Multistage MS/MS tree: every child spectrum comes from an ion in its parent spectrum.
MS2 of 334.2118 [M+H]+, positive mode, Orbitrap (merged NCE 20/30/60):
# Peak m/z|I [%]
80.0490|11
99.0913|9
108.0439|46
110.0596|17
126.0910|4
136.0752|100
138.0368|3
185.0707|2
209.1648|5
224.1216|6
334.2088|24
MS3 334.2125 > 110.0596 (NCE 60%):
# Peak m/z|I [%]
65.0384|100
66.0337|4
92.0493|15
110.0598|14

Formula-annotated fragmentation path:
C18H28N3O3+ -(C12H20N2O2)-> C6H8NO+
1. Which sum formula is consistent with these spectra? C18H27N3O3
2. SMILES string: CCOc1ncccc1CN(C)C(=O)CC1CCN(C(C)=O)CC1
3. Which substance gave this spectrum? 2-(1-ACETYLPIPERIDIN-4-YL)-N-[(2-ETHOXYPYRIDIN-3-YL)METHYL]-N-METHYLACETAMIDE
